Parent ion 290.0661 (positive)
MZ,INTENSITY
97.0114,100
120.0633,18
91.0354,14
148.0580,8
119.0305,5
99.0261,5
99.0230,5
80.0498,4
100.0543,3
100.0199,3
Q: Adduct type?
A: [M+H]+
Q: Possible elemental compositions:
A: C12H13F2NO3S (+1.4 ppm), C15H15NOS2 (-2.4 ppm), C7H9ClFN9O (-5.0 ppm); 43 CHNOPSFCl formulas within 10 ppm
Q: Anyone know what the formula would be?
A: C12H13F2NO3S
Q: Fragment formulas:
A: 148.0580 C6H8F2NO+; 120.0633 C5H8F2N+; 119.0305 C5H5F2O+; 100.0543 C5H7FN+; 99.0261 C5H7S+; 91.0354 C4H5F2+
Q: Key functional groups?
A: carboxylic acid; amide; pyrrolidine; thiophene
Q: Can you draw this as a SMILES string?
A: O=C(O)C1CN(C(=O)Cc2cccs2)CC1C(F)F
Q: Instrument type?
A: Bruker timsTOF Pro 2
Q: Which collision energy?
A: 60 eV
Q: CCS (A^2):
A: 159.1
